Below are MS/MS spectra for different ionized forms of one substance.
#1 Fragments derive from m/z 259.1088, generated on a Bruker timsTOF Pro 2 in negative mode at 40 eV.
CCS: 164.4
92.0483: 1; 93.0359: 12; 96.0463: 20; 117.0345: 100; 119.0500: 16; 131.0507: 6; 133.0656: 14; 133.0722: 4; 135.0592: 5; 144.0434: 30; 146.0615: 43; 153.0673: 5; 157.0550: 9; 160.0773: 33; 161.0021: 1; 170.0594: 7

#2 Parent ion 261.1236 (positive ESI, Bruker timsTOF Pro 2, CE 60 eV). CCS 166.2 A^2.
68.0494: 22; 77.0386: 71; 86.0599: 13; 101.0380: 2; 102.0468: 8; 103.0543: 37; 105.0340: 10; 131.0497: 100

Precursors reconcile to 260.1161 from 259.1088 as [M-H]-; 260.1163 from 261.1236 as [M+H]+.
{"formula": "C14H16N2O3", "fragments": "from the [M+H]+ precursor, 131.0497 C9H7O+, 103.0543 C8H7+, 86.0599 C4H8NO+, 77.0386 C6H5+, 68.0494 C4H6N+", "smiles": "OC1CNC(C(=O)NCc2cc3ccccc3o2)C1", "name": "N-[(1-benzofuran-2-yl)methyl]-4-hydroxypyrrolidine-2-carboxamide"}
